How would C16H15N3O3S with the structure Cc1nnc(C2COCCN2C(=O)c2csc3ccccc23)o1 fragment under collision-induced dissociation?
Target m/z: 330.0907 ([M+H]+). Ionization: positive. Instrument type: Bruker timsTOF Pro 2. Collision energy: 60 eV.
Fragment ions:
# Tall (above 30% of base peak)
89.0389 / 133.0111 [C8H5S+] / 161.0061 [C9H5OS+]
CCS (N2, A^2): 174.0
